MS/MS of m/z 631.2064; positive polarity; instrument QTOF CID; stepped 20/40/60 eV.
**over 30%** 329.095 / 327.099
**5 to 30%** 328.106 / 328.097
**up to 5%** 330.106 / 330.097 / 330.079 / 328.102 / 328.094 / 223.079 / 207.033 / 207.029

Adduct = [2M+Na]+
Formula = C15H17ClN4O
Groups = amide, benzene ring, pyrrolidine, aryl chloride
Smiles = Cc1nc(C2CCCN2C(=O)Cc2ccc(Cl)cc2)n[nH]1
Name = 2-(4-chlorophenyl)-1-[(2S)-2-(5-methyl-1H-1,2,4-triazol-3-yl)pyrrolidin-1-yl]ethan-1-one
